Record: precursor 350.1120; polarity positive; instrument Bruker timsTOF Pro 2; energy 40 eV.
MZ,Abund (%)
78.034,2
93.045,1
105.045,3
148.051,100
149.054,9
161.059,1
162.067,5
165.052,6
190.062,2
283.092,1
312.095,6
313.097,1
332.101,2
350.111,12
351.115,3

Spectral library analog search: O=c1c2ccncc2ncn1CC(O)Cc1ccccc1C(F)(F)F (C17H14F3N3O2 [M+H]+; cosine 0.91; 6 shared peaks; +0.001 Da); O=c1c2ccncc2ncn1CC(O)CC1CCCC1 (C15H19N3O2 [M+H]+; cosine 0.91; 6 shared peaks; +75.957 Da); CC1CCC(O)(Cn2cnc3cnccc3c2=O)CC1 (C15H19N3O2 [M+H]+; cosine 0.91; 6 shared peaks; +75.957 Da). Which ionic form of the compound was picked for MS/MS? [M+H]+. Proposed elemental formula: C17H14F3N3O2. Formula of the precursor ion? C17H15F3N3O2+. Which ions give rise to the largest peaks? 312.095 C17H12F2N3O+; 165.052 C10H7F2+; 162.067 C8H8N3O+. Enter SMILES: O=c1c2ccncc2ncn1CC(O)Cc1ccc(C(F)(F)F)cc1.
